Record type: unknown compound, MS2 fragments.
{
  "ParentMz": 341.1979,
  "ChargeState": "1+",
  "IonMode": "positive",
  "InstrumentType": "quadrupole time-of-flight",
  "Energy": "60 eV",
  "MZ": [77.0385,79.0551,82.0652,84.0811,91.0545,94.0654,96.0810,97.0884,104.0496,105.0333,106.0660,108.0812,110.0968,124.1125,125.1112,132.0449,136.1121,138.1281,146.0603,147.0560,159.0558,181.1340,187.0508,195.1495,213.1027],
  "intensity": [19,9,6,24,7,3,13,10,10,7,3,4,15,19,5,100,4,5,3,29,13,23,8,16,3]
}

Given [M+H]+, one obtains M = 341.1979 - 1.0073 = 340.1906 Da.
The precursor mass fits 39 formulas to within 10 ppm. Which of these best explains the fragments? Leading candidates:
C16H25FN4O3 -1.3 ppm, 92%
C19H24N4O2 +2.1 ppm, 96%
C17H29N2O3P -2.8 ppm, 92%
C12H21FN10O +6.6 ppm, 96%
Coverage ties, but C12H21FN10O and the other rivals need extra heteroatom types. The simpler C19H24N4O2 is right (+2.1 ppm; RDBE 10).
Diagnostic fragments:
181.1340 C10H17N2O+, loss of C9H8N2O
147.0560 C8H7N2O+, loss of C11H18N2O
124.1125 C8H14N+, loss of C11H11N3O2
84.0811 C5H10N+, loss of C14H15N3O2
77.0385 C6H5+, loss of C13H20N4O2; phenyl
Structural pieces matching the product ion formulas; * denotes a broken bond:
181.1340 *C(=O)N1CCCC1C1CCCN1C
147.0560 *n1ncc(=O)c2ccccc21
124.1125 *CCC(*)C1CCCN1C
84.0811 *C1CCCN1C
Best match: CN1CCCC1C1CCCN1C(=O)Cn1ncc(=O)c2ccccc21 [C19H24N4O2]
